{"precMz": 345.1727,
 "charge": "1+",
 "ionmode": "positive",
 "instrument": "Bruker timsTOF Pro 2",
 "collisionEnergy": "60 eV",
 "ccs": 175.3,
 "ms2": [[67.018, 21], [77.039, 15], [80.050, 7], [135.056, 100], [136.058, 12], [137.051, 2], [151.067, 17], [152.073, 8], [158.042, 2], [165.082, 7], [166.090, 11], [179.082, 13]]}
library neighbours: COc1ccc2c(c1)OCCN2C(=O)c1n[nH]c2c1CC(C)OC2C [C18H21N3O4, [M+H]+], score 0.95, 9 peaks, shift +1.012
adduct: [M+H]+
formula: C18H21FN4O2
smiles: CC1Cc2c(C(=O)N3CCN(C)c4cc(F)ccc43)n[nH]c2C(C)O1
